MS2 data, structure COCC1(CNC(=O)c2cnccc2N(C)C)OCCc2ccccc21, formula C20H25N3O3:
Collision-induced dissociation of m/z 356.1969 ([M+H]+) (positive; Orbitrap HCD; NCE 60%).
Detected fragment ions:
M/Z:
79.0413,96.0805,107.0601,107.0728,108.0680,111.0789,121.0758,122.0712,122.0836,135.0551,139.0864,148.0630,149.0708,150.0661,164.0818,178.0978
INTENSITY:
22,100,90,16,13,14,24,14,50,34,21,14,97,13,80,22
ann:
C5H5N+,C6H10N+,C6H7N2+,-,C6H8N2+,-,C7H9N2+,C6H8N3+,C7H10N2+,C7H7N2O+,-,C8H8N2O+,C8H9N2O+,C7H8N3O+,C8H10N3O+,C9H12N3O+
